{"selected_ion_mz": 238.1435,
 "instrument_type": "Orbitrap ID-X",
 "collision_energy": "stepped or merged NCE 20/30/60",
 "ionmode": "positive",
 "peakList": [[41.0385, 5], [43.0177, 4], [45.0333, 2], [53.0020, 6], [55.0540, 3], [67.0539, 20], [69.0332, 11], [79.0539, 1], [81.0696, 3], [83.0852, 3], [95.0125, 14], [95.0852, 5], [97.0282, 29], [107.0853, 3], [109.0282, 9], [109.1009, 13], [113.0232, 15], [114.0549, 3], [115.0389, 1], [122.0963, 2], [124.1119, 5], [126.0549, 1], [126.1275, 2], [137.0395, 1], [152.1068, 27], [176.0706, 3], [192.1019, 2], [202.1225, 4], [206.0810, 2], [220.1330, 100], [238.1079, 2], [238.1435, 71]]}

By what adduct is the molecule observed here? [M+H]+. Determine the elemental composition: C13H19NO3. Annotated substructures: carboxylic acid; amide; pyrrolidine. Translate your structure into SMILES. O=C(O)C1(C(=O)N2CC3CCCCC3C2)CC1.
